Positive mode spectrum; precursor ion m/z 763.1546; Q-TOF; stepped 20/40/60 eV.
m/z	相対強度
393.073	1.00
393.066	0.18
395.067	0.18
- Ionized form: [2M+Na]+
- Neutral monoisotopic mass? 370.0821
- Which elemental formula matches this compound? C16H19FN2O3S2
- Rings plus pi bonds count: 8
